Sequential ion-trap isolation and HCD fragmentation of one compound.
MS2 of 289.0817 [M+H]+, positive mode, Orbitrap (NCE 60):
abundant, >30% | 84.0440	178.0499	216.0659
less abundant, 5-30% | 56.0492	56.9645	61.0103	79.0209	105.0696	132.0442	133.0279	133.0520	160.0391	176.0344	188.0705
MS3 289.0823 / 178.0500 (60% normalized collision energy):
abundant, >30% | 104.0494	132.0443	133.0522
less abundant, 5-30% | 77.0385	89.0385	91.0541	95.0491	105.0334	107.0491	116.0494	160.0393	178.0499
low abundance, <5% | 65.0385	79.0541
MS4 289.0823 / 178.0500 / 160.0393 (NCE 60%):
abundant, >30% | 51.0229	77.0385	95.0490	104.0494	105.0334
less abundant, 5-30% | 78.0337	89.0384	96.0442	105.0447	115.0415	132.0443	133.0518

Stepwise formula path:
C14H13N2O5+, minus C5H5NO2 gives C9H8NO3+, minus H2O gives C9H6NO2+
What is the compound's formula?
C14H12N2O5
Connectivity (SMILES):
O=C1CCC(N2Cc3ccc(C(=O)O)cc3C2=O)C(=O)N1
